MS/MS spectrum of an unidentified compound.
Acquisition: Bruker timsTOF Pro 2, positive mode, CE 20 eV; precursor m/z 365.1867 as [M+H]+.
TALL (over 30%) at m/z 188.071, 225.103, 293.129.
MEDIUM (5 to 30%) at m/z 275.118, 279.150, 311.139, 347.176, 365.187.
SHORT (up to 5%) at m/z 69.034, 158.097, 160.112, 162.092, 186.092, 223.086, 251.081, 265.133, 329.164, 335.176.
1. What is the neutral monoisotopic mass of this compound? 364.1787
2. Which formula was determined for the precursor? C22H25N2O3+
3. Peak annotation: 347.176 C22H23N2O2+; 311.139 C18H19N2O3+; 293.129 C18H17N2O2+; 225.103 C14H13N2O+; 188.071 C11H10NO2+
4. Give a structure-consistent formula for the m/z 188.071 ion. C11H10NO2+
5. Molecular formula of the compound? C22H24N2O3
6. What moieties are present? amide; benzene ring
7. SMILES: C1CC1C(=O)Nc1cccc(C(=O)Nc2cccc(COCC3CC3)c2)c1
8. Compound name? 3-cyclopropaneamido-N-{3-[(cyclopropylmethoxy)methyl]phenyl}benzamide
